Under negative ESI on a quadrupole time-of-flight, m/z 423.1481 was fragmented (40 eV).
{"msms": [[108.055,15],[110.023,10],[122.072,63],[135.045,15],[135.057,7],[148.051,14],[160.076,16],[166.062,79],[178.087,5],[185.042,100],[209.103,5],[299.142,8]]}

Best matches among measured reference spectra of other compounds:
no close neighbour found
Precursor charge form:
[M+HCOO]-
Formula:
C18H20F2N4O3
What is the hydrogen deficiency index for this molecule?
10
Which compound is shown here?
2-(4-cyclopropyl-1H-1,2,3-triazol-1-yl)-1-{2-[3-(difluoromethoxy)phenyl]morpholin-4-yl}ethan-1-one
Molecular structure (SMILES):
O=C(Cn1cc(C2CC2)nn1)N1CCOC(c2cccc(OC(F)F)c2)C1
